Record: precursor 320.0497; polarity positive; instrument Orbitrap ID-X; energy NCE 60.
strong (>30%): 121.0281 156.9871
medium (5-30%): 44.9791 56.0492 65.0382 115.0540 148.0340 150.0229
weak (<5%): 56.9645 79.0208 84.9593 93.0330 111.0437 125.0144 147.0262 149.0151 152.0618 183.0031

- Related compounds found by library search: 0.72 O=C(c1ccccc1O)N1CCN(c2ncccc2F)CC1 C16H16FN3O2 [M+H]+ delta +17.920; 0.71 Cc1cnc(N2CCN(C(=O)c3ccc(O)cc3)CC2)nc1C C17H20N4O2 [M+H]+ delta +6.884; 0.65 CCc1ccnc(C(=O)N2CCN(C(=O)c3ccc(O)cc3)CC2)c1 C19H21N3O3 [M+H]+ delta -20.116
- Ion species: [M+H]+
- Elemental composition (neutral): C16H14ClNO2S
- What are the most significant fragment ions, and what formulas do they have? 156.9871 C7H6ClS+, 121.0281 C7H5O2+, 56.0492 C3H6N+
- Diagnostic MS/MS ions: 125.0144 = chlorobenzyl
- Enter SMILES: O=C1NC(CCSc2ccc(Cl)cc2)Oc2ccccc21
